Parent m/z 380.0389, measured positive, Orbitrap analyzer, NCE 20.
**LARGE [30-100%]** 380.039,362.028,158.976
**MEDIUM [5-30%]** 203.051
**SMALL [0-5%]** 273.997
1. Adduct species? [M+H]+
2. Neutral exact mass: 379.0313
3. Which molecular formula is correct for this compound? C17H15Cl2N3OS
4. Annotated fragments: 362.028 C17H14Cl2N3S+, 273.997 C10H10Cl2N3S+, 158.976 C7H5Cl2+
5. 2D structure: n1nc(SCc2c(Cl)cccc2Cl)n(C)c1C(O)c1ccccc1
